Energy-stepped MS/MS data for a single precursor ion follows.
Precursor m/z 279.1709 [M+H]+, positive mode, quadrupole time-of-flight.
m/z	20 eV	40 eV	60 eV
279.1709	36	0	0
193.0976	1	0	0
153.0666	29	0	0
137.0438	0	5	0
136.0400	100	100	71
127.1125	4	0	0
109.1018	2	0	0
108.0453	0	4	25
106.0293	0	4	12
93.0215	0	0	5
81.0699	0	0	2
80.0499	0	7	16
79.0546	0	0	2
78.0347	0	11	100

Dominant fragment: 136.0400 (C7H6NO2+) at low energy, 78.0347 (C5H4N+) at high energy.
Q: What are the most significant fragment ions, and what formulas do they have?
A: 153.0666 C7H9N2O2+; 136.0400 C7H6NO2+; 108.0453 C6H6NO+; 106.0293 C6H4NO+; 80.0499 C5H6N+; 78.0347 C5H4N+
Q: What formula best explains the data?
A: C15H22N2O3
Q: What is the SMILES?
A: CCC(NC(=O)c1cccnc1OC)C1CCOCC1
Q: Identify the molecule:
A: 2-methoxy-N-[1-(oxan-4-yl)propyl]pyridine-3-carboxamide
